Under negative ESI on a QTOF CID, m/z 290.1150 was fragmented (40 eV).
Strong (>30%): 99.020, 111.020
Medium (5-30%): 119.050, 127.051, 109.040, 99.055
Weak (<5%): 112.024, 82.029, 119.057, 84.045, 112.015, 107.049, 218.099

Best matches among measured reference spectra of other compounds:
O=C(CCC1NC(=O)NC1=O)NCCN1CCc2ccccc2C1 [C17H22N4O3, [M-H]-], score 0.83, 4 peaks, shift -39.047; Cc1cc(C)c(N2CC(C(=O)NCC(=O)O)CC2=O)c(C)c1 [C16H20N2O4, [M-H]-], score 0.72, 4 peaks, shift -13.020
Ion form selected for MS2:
[M-H]-
Empirical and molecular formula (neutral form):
C14H17N3O4
Give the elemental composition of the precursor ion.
C14H16N3O4-
Which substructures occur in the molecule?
amide, imide, urea, furan
Q: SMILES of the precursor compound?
O=C(CCC1NC(=O)NC1=O)NC1CCCc2occc21
